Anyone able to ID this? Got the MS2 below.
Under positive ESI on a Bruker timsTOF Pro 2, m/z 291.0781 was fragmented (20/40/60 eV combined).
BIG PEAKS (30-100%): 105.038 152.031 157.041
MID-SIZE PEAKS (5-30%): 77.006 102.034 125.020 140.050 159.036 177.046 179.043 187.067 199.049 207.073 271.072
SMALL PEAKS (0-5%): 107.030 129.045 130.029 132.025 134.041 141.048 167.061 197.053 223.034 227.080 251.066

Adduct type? [M+H]+. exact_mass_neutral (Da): 290.0701. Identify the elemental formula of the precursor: C12H14F3N2OS+. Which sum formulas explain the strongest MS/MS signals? 271.072 C12H13F2N2OS+, 227.080 C11H10F3N2+, 199.049 C9H6F3N2+, 129.045 C8H5N2+, 125.020 C7H3F2+, 105.038 C4H9OS+, 102.034 C7H4N+, 77.006 C2H5OS+. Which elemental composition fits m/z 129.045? C8H5N2+. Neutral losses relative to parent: FH (hydrogen fluoride) to 271.072. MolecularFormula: C12H13F3N2OS. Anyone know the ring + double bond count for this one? 6. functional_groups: aniline nitrogen; nitrile; benzene ring; trifluoromethyl. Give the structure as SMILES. CS(=O)CCCNc1cc(C#N)ccc1C(F)(F)F.
